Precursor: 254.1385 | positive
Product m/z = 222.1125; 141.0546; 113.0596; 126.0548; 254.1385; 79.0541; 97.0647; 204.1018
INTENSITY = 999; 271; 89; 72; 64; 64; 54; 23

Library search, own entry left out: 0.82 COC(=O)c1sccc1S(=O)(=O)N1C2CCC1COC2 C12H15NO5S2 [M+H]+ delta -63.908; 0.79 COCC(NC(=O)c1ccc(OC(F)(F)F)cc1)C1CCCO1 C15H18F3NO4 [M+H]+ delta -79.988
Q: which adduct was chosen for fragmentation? [M+H]+
Formula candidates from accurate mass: C11H21F2NOS (+0.1 ppm), C13H19NO4 (-0.7 ppm), C8H20ClN5O2 (+2.7 ppm), C14H20FNS (+4.6 ppm); 5 CHNOPSFCl formulas within 5 ppm
Formula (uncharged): C13H19NO4
Formula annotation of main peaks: 222.1125 C12H16NO3+; 141.0546 C7H9O3+; 126.0548 C6H8NO2+; 113.0596 C6H9O2+; 79.0541 C6H7+
Please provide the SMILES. COC(=O)C1CCC1C(=O)NC1CC2CCC1O2
Instrument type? Orbitrap ID-X
CE: 20% (normalized)
